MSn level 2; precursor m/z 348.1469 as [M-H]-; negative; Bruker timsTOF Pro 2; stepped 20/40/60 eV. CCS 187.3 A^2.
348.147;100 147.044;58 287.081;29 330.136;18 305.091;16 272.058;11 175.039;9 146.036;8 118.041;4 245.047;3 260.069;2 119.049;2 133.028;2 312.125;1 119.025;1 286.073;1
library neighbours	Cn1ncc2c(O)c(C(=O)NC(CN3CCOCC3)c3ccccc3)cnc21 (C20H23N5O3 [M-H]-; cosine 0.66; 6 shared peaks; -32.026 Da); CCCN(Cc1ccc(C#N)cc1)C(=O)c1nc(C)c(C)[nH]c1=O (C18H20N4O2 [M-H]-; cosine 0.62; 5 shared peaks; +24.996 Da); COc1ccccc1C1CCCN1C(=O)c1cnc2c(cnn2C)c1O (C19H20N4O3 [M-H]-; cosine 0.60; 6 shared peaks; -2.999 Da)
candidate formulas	C13H24ClF4N3O (-0.6 ppm), C19H19N5O2 (+0.9 ppm), C15H28Cl2F3N (-2.6 ppm); 54 CHNOPSFCl formulas within 10 ppm
formula	C19H19N5O2
smiles	CC(C)N(Cc1ccc(C#N)cc1)C(=O)c1cnc2c(cnn2C)c1O
